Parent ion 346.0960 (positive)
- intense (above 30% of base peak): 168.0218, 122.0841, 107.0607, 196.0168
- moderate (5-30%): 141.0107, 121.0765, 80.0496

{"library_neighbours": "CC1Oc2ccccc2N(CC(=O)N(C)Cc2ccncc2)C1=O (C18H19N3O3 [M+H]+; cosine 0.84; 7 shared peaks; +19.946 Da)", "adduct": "[M+H]+", "neutral_mass": "345.0880", "formula": "C17H16ClN3O3", "fragments": "168.0218 C8H7ClNO+; 122.0841 C7H10N2+; 107.0607 C6H7N2+", "smiles": "CN(Cc1ccncc1)C(=O)CN1C(=O)COc2ccc(Cl)cc21", "name": "2-(6-chloro-3-oxo-3,4-dihydro-2H-1,4-benzoxazin-4-yl)-N-methyl-N-[(pyridin-4-yl)methyl]acetamide", "instrument": "Bruker timsTOF Pro 2", "collision_energy": "40 eV", "ccs": "177.3"}
